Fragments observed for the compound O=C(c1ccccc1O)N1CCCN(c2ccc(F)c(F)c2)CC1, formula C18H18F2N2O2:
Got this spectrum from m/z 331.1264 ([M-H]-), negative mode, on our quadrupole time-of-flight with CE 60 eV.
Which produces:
#m/z | rel_int | annotation
162.0571 | 67 | C9H8NO2-
154.0475 | 147 | C8H6F2N-
152.0319 | 62 | C8H4F2N-
144.0460 | 34 | C9H6NO-
136.0403 | 22 | C7H6NO2-
135.0452 | 137 | C8H7O2-
128.0320 | 826 | C6H4F2N-
118.0299 | 74 | C7H4NO-
113.0210 | 401 | C6H3F2-
108.0256 | 46 | C6H3FN-
93.0351 | 999 | C6H5O-
92.0266 | 39 | C6H4O-
88.0195 | 107 | C6H2N-
70.0662 | 22 | C4H8N-
